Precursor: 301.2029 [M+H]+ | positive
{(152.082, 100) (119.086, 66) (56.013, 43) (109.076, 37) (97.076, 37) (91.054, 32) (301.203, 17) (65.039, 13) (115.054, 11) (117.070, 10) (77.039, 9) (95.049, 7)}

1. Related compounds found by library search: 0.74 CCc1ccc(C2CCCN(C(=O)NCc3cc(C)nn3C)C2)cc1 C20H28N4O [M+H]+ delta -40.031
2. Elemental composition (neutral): C17H24N4O
3. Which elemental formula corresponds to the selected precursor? C17H25N4O+
4. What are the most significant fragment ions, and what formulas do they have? 152.082 C7H10N3O+; 119.086 C9H11+; 117.070 C9H9+; 115.054 C9H7+; 109.076 C6H9N2+; 97.076 C5H9N2+; 91.054 C7H7+; 56.013 C2H2NO+
5. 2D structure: Cc1ccc(C(C)N(C)C(=O)NCc2cc(C)nn2C)cc1
6. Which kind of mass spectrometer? Orbitrap ID-X, MSn scans merged into one pseudo-MS2
7. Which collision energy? NCE 20/30/40/60 merged
